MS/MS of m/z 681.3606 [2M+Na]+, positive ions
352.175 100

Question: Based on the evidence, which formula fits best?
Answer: C17H23N5O2
Question: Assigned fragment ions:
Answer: 352.175 C17H23N5NaO2+
Question: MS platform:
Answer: Bruker timsTOF Pro 2
Question: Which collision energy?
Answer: 20 eV
Question: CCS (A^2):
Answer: 260.9
